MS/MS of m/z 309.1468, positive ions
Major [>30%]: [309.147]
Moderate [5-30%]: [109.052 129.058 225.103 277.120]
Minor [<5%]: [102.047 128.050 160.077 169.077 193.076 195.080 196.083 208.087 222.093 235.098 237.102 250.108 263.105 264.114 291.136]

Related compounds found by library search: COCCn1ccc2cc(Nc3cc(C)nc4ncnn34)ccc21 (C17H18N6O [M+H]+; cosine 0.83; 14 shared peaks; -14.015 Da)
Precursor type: [M+H]+
Predicted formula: C16H16N6O
SMILES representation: Cc1cc(Nc2ccc3c(ccn3CCO)c2)n2ncnc2n1
Instrument: Bruker timsTOF Pro 2
Energy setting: stepped 20/40/60 eV
Collision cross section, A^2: 177.7
